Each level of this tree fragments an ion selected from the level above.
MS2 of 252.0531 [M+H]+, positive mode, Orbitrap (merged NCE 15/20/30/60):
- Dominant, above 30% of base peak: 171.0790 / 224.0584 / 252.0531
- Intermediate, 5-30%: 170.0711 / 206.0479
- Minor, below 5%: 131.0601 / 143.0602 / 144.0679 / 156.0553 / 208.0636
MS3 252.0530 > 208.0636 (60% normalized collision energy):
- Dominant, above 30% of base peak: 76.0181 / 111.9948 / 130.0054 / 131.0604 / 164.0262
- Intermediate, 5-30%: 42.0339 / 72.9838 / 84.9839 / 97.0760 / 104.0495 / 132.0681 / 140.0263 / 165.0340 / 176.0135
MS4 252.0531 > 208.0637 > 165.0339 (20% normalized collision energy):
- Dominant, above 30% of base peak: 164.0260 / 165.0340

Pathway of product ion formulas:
C11H11ClN3O2+ -(CO2)-> C10H11ClN3+ -(CH3N2)-> C9H8ClN+
Formula: C11H10ClN3O2
Smiles: Cc1cc(C)n(-c2ccc(Cl)c(C(=O)O)n2)n1
